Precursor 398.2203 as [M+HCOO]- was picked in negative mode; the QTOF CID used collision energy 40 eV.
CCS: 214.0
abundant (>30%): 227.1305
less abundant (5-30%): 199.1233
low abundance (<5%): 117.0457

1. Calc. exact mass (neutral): 353.2216
2. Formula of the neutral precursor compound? C20H27N5O
3. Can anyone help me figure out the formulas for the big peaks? 227.1305 C13H15N4-; 199.1233 C13H15N2-; 117.0457 C7H5N2-
4. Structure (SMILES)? c1(-c2ccc(NC(=O)NC3CCCCC3)cc2)nnc2n1CCCCC2
5. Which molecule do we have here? 3-cyclohexyl-1-(4-{5H,6H,7H,8H,9H-[1,2,4]triazolo[4,3-a]azepin-3-yl}phenyl)urea
